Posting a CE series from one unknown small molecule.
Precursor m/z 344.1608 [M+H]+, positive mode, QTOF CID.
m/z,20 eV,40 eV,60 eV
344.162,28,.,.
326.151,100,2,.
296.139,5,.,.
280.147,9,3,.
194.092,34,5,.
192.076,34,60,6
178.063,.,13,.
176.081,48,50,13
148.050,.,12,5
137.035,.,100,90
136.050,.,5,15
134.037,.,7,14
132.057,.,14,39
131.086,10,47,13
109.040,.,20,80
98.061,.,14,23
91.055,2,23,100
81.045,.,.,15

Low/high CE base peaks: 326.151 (C18H20N3O3+) / 91.055 (C7H7+).
1. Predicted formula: C18H21N3O4
2. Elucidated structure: Cn1ncc(C(=O)O)c1C(=O)N1CCOC(CCc2ccccc2)C1
